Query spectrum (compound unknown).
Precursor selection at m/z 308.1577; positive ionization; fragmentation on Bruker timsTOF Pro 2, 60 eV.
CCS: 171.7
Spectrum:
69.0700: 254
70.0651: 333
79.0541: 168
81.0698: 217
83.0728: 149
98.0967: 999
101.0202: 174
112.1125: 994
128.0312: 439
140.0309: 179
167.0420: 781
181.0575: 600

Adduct [M+H-H2O]+ -> M = 308.1577 + 17.0033 = 325.1610 Da
Within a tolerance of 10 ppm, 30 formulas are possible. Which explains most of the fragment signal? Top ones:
C11H27N5O2S2 +1.1 ppm, 97%
C16H21F2N3O2 +2.5 ppm, 100%
C10H23N5O7 +3.8 ppm, 97%
C11H24FN5O3S +8.0 ppm, 97%
C16H21F2N3O2 was retained as the molecular formula: +2.5 ppm, RDBE 7, best fragment agreement.
The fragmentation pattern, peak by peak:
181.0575 C9H7F2N2+, loss of C7H13NO
167.0420 C8H5F2N2+, loss of C8H15NO
140.0309 C7H4F2N+, loss of C9H16N2O
128.0312 C6H4F2N+, loss of C10H16N2O
112.1125 C7H14N+, loss of C9H6F2N2O
98.0967 C6H12N+, loss of C10H8F2N2O
81.0698 C6H9+, loss of C10H11F2N3O
70.0651 C4H8N+, loss of C12H12F2N2O
69.0700 C5H9+, loss of C11H11F2N3O
Conclusion: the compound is C1CC(C)CN(C(=O)CNc2cc(F)c(F)cc2NC(C)=O)C1, formula C16H21F2N3O2.
